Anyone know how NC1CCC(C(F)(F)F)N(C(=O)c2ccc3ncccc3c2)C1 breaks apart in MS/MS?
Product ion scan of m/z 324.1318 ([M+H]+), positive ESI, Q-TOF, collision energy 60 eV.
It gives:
strong, > 30 %: 128.050, 129.058, 130.065
medium, 5–30 %: 103.054, 156.044, 158.060
weak, ≤ 5 %: 77.038, 101.040, 102.047, 115.037, 143.074
CCS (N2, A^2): 175.4
